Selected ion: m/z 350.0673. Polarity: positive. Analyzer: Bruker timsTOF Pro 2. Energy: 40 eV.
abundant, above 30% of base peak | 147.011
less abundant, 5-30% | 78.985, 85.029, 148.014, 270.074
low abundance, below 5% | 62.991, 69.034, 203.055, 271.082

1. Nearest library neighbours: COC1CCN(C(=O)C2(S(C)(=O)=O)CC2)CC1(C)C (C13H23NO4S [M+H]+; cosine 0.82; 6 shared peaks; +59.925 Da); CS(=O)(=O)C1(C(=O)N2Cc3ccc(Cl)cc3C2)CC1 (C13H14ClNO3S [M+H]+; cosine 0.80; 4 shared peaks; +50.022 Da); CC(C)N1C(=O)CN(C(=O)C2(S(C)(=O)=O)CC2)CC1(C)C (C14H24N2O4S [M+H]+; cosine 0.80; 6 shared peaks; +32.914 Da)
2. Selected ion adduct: [M+H]+
3. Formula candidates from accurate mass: C14H14F3NO4S (+1.3 ppm), C11H14F2N5O2PS (+7.5 ppm), C15H13FN3O4P (-7.9 ppm), C10H16ClF3N3O3P (+8.7 ppm), C11H10F3N5O5 (-9.7 ppm); 100 CHNOPSFCl formulas within 10 ppm
4. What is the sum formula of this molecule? C14H14F3NO4S
5. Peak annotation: 271.082 C13H12F3NO2+, 270.074 C13H11F3NO2+, 147.011 C5H7O3S+, 78.985 CH3O2S+
6. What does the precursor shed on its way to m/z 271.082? CH3O2S
7. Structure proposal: FC(F)(F)c1ccc2c(c1)N(C(=O)C1(S(C)(=O)=O)CC1)CCO2
8. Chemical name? 4-(1-methanesulfonylcyclopropanecarbonyl)-6-(trifluoromethyl)-3,4-dihydro-2H-1,4-benzoxazine
